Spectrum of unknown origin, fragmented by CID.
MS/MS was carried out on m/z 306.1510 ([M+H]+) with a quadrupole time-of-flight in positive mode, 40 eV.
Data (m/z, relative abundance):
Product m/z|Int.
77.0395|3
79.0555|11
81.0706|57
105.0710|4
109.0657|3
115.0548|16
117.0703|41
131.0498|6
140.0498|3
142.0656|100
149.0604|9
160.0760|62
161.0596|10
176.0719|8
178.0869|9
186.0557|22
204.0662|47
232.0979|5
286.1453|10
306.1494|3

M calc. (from [M+H]+): 306.1510 - 1.0073 = 305.1437 Da
Tolerance 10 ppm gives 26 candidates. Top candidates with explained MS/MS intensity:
C17H20FNO3 +3.3 ppm, 100%
C20H19NO2 +7.0 ppm, 86%
C10H17F2N7O2 +8.3 ppm, 93%
Fragment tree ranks C17H20FNO3 first (+3.3 ppm, RDBE 8).
Product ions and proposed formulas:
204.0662 C11H10NO3+, loss of C6H11F
160.0760 C10H10NO+, loss of C7H11FO2
142.0656 C10H8N+, loss of C7H13FO3
117.0703 C9H9+, loss of C8H12FNO3
81.0706 C6H9+, loss of C11H12FNO3
Output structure C1c2cc(C(=O)O)ccc2CCN1C(=O)C1CCCC(F)C1, formula C17H20FNO3.
